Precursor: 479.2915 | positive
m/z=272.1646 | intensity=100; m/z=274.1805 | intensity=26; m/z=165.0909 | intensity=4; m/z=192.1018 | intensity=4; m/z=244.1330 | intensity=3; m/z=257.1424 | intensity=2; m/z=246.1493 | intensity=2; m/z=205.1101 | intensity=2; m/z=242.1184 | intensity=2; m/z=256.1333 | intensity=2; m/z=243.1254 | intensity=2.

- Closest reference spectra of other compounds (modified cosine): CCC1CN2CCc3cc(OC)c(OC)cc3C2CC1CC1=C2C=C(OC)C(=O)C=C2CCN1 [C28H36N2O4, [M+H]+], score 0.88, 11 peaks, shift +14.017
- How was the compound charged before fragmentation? [M+H]+
- Calculate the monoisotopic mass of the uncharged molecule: 478.2832
- State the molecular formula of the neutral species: C29H38N2O4
- Give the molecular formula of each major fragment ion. 274.1805 C17H24NO2+, 272.1646 C17H22NO2+, 165.0909 C10H13O2+
- Any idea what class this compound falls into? Alkaloids and derivatives / Emetine alkaloids
- Structure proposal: CCC1CN2CCc3cc(OC)c(OC)cc3C2CC1CC1=NCCc2cc(OC)c(OC)cc21
- Which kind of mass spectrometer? Orbitrap ID-X
- Energy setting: 45% (normalized)
